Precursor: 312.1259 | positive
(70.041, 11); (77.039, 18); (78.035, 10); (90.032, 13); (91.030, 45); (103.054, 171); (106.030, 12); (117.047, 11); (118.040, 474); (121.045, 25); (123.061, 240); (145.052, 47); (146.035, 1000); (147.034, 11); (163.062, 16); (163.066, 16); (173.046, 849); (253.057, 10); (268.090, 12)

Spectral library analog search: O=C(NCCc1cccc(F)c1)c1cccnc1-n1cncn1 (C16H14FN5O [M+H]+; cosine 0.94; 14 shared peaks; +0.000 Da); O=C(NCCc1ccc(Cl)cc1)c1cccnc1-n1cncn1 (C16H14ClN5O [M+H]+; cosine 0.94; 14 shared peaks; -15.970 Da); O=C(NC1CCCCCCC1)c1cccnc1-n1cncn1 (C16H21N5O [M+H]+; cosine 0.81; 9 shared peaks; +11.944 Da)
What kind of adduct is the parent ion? [M+H]+
Elemental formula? C16H14FN5O
Key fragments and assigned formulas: 173.046 C8H5N4O+, 123.061 C8H8F+, 103.054 C8H7+
Record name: N-[2-(4-fluorophenyl)ethyl]-2-(1H-1,2,4-triazol-1-yl)pyridine-3-carboxamide
Proposed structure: c1cc(CCNC(=O)c2cccnc2-n2cncn2)ccc1F
Instrument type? Bruker timsTOF Pro 2
Energy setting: 40 eV
CCS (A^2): 166.1
